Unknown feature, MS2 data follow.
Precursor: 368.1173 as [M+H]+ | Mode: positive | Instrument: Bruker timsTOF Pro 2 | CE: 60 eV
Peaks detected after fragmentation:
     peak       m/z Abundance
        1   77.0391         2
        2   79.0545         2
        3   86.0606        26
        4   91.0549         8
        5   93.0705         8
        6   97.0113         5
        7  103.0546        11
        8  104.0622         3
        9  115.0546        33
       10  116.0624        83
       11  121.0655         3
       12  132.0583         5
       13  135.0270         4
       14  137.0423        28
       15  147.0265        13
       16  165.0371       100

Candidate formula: C17H21NO6S. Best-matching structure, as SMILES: O=C(O)C1COCCN1C(=O)CCS(=O)(=O)c1ccc2c(c1)CCC2.
